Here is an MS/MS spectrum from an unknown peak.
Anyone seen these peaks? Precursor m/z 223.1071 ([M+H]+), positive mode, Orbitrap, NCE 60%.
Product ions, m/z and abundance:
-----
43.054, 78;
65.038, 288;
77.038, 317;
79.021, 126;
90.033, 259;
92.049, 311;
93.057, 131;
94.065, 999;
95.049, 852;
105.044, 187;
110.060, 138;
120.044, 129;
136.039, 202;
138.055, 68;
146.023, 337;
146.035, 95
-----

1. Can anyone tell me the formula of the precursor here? C11H15N2O3+
2. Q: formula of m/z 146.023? C8H4NO2+
3. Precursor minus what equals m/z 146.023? C3H11NO
4. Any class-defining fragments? 77.038 = phenyl
5. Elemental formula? C11H14N2O3
6. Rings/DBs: 6
7. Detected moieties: carboxylic acid, urea, benzene ring
8. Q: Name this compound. 3-{[(propan-2-yl)carbamoyl]amino}benzoic acid
9. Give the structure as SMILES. CC(C)NC(=O)Nc1cccc(C(=O)O)c1
